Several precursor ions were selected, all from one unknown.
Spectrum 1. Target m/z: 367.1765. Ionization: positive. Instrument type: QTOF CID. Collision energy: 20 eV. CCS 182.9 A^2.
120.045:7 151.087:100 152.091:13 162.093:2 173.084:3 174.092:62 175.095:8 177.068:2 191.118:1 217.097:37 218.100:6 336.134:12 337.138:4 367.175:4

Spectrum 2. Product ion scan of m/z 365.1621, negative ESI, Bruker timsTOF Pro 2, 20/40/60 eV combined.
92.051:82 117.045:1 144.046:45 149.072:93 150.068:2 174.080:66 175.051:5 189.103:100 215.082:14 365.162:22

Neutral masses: 366.1692 from 367.1765 as [M+H]+; 366.1694 from 365.1621 as [M-H]-.
Determine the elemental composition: C20H22N4O3. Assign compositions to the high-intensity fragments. from the [M+H]+ precursor, 336.134 C19H18N3O3+; 217.097 C12H13N2O2+; 174.092 C11H12NO+; 151.087 C8H11N2O+; 120.045 C7H6NO+. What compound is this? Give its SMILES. CNC(=O)c1ccc(NC(=O)NCCc2c[nH]c3ccc(OC)cc23)cc1.
